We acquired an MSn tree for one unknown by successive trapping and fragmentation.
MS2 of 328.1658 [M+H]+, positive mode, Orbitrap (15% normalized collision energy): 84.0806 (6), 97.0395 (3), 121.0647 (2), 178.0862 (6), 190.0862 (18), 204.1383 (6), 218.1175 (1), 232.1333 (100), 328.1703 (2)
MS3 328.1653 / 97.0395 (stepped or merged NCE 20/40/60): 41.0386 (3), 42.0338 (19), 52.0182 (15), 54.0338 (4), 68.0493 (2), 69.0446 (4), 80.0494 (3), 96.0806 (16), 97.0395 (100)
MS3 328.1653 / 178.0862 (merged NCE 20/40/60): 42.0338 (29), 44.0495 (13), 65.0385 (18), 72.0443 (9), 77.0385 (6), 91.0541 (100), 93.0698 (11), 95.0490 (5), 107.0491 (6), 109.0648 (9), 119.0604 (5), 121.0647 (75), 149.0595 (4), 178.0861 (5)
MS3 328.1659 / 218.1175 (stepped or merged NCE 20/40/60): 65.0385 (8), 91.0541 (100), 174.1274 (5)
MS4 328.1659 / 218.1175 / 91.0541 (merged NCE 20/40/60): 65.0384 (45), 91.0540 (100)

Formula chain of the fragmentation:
C18H22N3O3+, minus C14H17NO2 gives C4H5N2O+
C18H22N3O3+, minus C8H10N2O gives C10H12NO2+
C18H22N3O3+, minus C5H6N2O gives C13H16NO2+, minus C6H9NO2 gives C7H7+
{"formula": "C18H21N3O3", "smiles": "Cc1ccccc1OCC(=O)N1CCC(Oc2cccnn2)CC1"}
